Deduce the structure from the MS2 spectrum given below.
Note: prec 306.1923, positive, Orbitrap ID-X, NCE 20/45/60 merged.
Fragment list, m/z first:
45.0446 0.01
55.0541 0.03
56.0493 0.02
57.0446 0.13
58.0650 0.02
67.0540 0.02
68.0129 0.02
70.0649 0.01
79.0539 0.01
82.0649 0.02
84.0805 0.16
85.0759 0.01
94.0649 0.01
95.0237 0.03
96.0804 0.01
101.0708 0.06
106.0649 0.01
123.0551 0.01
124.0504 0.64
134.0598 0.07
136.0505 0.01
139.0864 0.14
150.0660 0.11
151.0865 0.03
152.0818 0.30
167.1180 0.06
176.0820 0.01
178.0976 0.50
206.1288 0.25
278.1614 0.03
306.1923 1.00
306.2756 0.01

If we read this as [M+H]+, the neutral should be 306.1923 - 1.0073 = 305.1850 Da.
5 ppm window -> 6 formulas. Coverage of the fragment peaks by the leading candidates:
C15H23N5O2 -0.5 ppm, 100%
C10H24ClN9 +2.3 ppm, 88%
C12H24FN5O3 -4.2 ppm, 28%
Anyone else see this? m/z 139.0864 fits C7H11N2O+ from C15H23N5O2 but nothing from C10H24ClN9.
C15H23N5O2 accounts for the largest share of fragment intensity and is selected (-0.5 ppm, RDBE 7).
Annotated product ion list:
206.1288 C11H16N3O+, loss of C4H8N2O
178.0976 C9H12N3O+, loss of C6H12N2O
152.0818 C7H10N3O+, loss of C8H14N2O
150.0660 C7H8N3O+, loss of C8H16N2O
139.0864 C7H11N2O+, loss of C8H13N3O
134.0598 C8H8NO+, loss of C7H16N4O
124.0504 C5H6N3O+, loss of C10H18N2O
84.0805 C5H10N+, loss of C10H14N4O2; tetrahydropyridinium (piperidine type)
57.0446 C2H5N2+, loss of C13H19N3O2
Cleaved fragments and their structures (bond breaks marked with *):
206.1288 *C1CCN(c2cc(OCC)ncn2)CC1
84.0805 *C1CCN(*)CC1
This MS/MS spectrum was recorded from CCOc1cc(N2CCC(N3CCCNC3=O)CC2)ncn1, which has the formula C15H23N5O2.
Caveat: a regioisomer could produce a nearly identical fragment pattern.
